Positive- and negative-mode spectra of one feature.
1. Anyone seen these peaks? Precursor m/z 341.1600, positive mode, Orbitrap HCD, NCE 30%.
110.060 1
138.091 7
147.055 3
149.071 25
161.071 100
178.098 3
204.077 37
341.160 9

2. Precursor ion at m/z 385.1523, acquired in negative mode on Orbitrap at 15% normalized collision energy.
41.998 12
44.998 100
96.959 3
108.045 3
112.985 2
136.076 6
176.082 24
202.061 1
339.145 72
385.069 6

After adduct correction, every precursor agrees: 340.1527 from 341.1600 as [M+H]+; 340.1541 from 385.1523 as [M+HCOO]-.
FORMULA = C18H20N4O3
FRAGMENTS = from the [M+H]+ precursor, 204.077 C10H10N3O2+, 161.071 C9H9N2O+, 149.071 C8H9N2O+, 138.091 C8H12NO+
SMILES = c1cc(CNC(=O)Nc2ccccc2OCC)oc1-c1ccnn1C
